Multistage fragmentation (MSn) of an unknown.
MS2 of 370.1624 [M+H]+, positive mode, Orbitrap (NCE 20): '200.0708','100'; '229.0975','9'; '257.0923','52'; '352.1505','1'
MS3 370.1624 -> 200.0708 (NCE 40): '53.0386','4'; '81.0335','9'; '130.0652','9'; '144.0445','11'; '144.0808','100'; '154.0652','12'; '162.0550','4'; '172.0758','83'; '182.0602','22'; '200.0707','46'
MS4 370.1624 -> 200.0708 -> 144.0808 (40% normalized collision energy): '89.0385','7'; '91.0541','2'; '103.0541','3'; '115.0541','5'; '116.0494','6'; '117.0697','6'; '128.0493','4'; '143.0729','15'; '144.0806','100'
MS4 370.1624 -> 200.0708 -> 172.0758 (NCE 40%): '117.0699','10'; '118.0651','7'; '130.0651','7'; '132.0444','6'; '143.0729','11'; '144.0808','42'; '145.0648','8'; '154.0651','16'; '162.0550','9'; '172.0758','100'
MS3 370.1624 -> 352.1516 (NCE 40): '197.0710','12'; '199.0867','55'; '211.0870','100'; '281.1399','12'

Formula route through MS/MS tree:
C17H20N7O3+ -(C5H10N6O)-> C12H10NO2+ -(C2O2)-> C10H10N+
C17H20N7O3+ -(C5H10N6O)-> C12H10NO2+ -(CO)-> C11H10NO+
C17H20N7O3+ -(H2O)-> C17H18N7O2+
1. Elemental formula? C17H19N7O3
2. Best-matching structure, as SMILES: CC12CCC(=O)N1c1ccccc1C(=O)N2CC(=O)NCCn1ncnn1
